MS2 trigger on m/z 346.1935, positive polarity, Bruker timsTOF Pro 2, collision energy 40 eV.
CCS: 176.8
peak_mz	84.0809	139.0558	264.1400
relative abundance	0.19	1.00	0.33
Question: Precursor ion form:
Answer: [M+H]+
Question: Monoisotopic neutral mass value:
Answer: 345.1853
Question: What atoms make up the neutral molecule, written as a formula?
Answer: C19H24FN3O2
Question: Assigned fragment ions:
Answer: 264.1400 C15H19FNO2+; 139.0558 C8H8FO+; 84.0809 C5H10N+
Question: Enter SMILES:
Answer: COc1ccc(CCC(=O)N2CCCC2Cn2cc(C)cn2)cc1F
